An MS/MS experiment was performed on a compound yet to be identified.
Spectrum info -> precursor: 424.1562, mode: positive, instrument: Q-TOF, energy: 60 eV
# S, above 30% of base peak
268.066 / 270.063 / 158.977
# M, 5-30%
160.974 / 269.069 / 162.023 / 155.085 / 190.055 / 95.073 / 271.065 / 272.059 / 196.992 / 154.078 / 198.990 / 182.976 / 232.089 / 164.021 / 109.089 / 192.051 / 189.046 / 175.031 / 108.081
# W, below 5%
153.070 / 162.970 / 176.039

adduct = [M+H]+
formula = C21H27Cl2N3O2
smiles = CC(=O)N1CCN(C(=O)C(C)N2CCC(=Cc3cc(Cl)ccc3Cl)CC2)CC1
